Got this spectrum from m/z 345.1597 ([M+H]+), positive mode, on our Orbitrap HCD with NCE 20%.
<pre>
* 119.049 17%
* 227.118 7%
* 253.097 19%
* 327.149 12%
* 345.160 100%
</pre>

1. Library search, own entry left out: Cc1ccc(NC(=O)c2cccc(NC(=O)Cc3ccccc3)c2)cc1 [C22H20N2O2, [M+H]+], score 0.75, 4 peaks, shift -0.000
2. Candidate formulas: C22H20N2O2 (-0.2 ppm), C15H30Cl2O4 (+0.9 ppm), C11H25FN4O5S (-1.6 ppm), C16H25ClF4O (-1.7 ppm), C9H19F3N8O3 (-2.3 ppm); 32 CHNOPSFCl formulas within 5 ppm
3. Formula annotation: C22H20N2O2
4. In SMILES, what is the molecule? Cc1ccccc1C(=O)Nc1cccc(NC(=O)Cc2ccccc2)c1
